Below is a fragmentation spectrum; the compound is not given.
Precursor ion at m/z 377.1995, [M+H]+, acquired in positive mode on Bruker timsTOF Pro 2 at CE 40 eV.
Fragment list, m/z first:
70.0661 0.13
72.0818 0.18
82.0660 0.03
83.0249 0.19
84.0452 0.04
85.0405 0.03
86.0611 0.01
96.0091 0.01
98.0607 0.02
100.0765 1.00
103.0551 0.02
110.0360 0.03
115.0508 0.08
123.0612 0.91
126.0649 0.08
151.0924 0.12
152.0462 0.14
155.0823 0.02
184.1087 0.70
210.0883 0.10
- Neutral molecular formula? C19H25FN4O3
- SMILES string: C(C)(Cc1ccc(F)cc1C)NC(=O)N1CC(C)OC(c2nc(C)no2)C1
